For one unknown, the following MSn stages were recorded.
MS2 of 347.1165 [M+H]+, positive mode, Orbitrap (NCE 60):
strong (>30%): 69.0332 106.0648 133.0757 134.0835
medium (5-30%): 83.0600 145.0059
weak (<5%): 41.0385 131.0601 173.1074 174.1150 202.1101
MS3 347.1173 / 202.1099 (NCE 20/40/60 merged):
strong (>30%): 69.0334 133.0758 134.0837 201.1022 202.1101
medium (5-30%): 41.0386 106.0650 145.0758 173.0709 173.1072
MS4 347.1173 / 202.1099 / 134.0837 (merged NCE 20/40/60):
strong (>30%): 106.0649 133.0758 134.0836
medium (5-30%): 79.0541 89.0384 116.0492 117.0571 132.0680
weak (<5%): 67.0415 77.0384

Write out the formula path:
C16H19N4O3S+, minus C4H5N2O2S gives C12H14N2O+, minus C4H4O gives C8H10N2+
1. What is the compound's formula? C16H18N4O3S
2. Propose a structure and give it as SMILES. Cn1cc(S(=O)(=O)Nc2ccc3c(c2)N(C(=O)C2CC2)CC3)cn1
